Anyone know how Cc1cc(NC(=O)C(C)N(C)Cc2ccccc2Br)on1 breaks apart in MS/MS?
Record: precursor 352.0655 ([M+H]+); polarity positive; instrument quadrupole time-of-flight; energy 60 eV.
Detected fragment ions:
strong (>30%): 90.047 [C7H6+] 168.965 [C7H6Br+]
medium (5-30%): 89.039 [C7H5+]
